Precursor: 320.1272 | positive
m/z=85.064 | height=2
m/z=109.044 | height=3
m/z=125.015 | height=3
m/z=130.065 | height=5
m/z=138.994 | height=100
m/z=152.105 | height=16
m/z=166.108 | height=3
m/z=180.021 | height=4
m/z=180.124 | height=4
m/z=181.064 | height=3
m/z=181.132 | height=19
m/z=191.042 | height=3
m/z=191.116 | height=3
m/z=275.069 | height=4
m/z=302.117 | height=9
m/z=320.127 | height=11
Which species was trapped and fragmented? [M+H]+
Enter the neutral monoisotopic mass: 319.1200
What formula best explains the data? C15H18ClN5O
Fragment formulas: 302.117 C15H17ClN5+, 275.069 C13H12ClN4O+, 191.116 C9H13N5+, 181.132 C8H15N5+, 180.124 C8H14N5+, 152.105 C7H12N4+, 138.994 C7H4ClO+, 125.015 C7H6Cl+
Identify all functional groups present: amide; benzene ring; pyrimidine; aryl chloride
Suggested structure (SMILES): CN(C)c1ncc(NC(=O)c2ccccc2Cl)c(N(C)C)n1
Which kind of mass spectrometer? Orbitrap ID-X
Energy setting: 45% (normalized)
